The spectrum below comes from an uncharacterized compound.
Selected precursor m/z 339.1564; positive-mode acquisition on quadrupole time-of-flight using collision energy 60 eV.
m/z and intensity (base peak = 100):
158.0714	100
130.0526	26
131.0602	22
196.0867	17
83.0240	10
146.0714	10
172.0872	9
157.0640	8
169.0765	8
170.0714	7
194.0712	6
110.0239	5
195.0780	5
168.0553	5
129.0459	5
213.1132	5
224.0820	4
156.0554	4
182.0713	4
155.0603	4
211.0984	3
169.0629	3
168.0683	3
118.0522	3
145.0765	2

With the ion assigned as [M+H]+, the free molecule has mass 339.1564 - 1.0073 = 338.1491.
10 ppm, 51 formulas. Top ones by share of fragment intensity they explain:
C17H18N6O2 0.0 ppm, 100%
C12H19ClN10 +2.5 ppm, 82%
C14H19FN6O3 -3.4 ppm, 86%
C15H23N4O3P -4.9 ppm, 86%
C15H17F3N6 +7.2 ppm, 92%
Scoring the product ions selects C17H18N6O2 (mass error 0.0 ppm, RDBE 12).
Going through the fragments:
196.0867 C12H10N3+, loss of C5H9N3O2
172.0872 C10H10N3+, loss of C7H9N3O2
158.0714 C9H8N3+, loss of C8H11N3O2
146.0714 C8H8N3+, loss of C9H11N3O2
131.0602 C8H7N2+, loss of C9H12N4O2
130.0526 C8H6N2+, loss of C9H13N4O2
83.0240 C3H3N2O+, loss of C14H16N4O
Cleavage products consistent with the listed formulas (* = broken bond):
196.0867 *C1(*)CCN(c2ccnc3ccncc23)C1
146.0714 *N(*)c1ccnc2ccncc12
131.0602 *c1ccnc2ccncc12
130.0526 *c1ccnc2ccncc12
Matched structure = N-[3-(3-methyl-1,2,4-oxadiazol-5-yl)-1-(1,6-naphthyridin-4-yl)pyrrolidin-3-yl]acetamide, C17H18N6O2, CC(=O)NC1(c2nc(C)no2)CCN(c2ccnc3ccncc23)C1
